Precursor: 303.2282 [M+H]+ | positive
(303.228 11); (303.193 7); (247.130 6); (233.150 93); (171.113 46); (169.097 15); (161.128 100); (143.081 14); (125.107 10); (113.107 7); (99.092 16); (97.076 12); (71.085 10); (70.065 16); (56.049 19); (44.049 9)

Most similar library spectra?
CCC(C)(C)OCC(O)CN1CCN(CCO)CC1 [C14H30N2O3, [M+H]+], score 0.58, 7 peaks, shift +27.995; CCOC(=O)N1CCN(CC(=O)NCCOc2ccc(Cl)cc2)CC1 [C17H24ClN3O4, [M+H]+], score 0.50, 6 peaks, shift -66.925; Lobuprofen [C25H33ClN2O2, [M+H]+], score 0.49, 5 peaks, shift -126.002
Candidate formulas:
C15H30N2O4 (+1.2 ppm), C16H26N6 (-3.2 ppm), C18H29F3 (-4.0 ppm)
Best-fit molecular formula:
C15H30N2O4
What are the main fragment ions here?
233.150 C10H21N2O4+, 171.113 C8H15N2O2+, 161.128 C7H17N2O2+, 99.092 C5H11N2+, 56.049 C3H6N+
Structure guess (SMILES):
CCOC(=O)N1CCN(CC(O)COC(C)(C)CC)CC1
Instrument:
Orbitrap ID-X, MSn scans merged into one pseudo-MS2
Which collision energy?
merged NCE 20/30/40/60
